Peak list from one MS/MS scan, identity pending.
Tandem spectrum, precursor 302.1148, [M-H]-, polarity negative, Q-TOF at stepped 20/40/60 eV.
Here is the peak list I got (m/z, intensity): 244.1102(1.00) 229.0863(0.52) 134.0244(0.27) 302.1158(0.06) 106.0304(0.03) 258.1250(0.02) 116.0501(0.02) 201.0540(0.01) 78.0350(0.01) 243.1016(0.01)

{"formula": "C15H17N3O4", "name": "2-[4-(N-methyl-1-ethyl-1H-pyrazole-3-amido)phenoxy]acetic acid", "smiles": "C(=O)(c1ccn(CC)n1)N(C)c1ccc(OCC(=O)O)cc1"}
